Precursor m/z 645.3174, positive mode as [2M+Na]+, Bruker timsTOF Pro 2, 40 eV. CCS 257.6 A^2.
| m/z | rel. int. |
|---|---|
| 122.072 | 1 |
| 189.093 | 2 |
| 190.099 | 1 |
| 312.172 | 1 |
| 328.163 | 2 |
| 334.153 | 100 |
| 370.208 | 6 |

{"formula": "C18H21N3O2", "groups": "amide, benzene ring, pyrazole", "smiles": "C1CCC(Oc2cccc(C(=O)N3CCc4[nH]ncc4C3)c2)C1"}
